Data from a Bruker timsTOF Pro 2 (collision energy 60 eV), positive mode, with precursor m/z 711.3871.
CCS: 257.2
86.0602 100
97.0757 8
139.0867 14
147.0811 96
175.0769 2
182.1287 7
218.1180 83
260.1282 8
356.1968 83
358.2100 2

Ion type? [2M+H]+. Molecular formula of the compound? C20H25N3O3. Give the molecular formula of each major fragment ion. 356.1968 C20H26N3O3+, 218.1180 C13H16NO2+, 147.0811 C10H11O+, 139.0867 C7H11N2O+, 86.0602 C4H8NO+. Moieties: amide, methoxy, benzene ring, morpholine, pyrazole. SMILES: C1Cc2ccc(OC)cc2C1C(=O)N1CCOCC1c1c(C)n[nH]c1C.
